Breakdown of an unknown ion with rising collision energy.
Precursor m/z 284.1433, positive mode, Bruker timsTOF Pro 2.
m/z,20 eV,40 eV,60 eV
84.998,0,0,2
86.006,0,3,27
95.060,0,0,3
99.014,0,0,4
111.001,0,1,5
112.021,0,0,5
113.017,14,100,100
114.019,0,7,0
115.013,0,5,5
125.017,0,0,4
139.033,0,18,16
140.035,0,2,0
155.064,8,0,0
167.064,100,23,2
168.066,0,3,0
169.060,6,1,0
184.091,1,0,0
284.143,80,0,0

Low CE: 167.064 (C8H11N2S+) most intense. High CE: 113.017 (C4H5N2S+) most intense.
Q: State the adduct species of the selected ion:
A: [M+H]+
Q: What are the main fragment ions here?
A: 167.064 C8H11N2S+; 139.033 C6H7N2S+; 113.017 C4H5N2S+; 86.006 C3H4NS+
Q: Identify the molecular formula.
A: C13H21N3O2S
Q: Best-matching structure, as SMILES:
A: OCC1(NC2CCN(c3nccs3)CC2)CCOC1
